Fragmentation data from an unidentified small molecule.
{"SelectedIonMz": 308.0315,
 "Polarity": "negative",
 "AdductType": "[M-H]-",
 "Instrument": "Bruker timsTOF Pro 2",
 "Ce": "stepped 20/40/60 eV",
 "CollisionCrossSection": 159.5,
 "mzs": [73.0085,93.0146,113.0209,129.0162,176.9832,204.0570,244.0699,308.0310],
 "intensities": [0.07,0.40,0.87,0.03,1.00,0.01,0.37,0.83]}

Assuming [M-H]-, what neutral mass results? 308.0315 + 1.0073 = 309.0388 Da.
Taking C13H9F2N3O2S from the 66 candidates at 10 ppm (+1.4 ppm error, RDBE 10).
Fragment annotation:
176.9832 C6H3F2O2S-, loss of C7H5N3
113.0209 C6H3F2-, loss of C7H5N3O2S
93.0146 C6H2F-, loss of C7H6FN3O2S
73.0085 C6H-, loss of C7H7F2N3O2S
Observed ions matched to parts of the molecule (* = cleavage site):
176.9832 *S(=O)(=O)c1cc(F)cc(F)c1
113.0209 *c1cc(F)cc(F)c1
What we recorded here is N-(1H-1,3-benzodiazol-4-yl)-3,5-difluorobenzene-1-sulfonamide, with formula C13H9F2N3O2S and SMILES O=S(=O)(Nc1cccc2[nH]cnc12)c1cc(F)cc(F)c1.
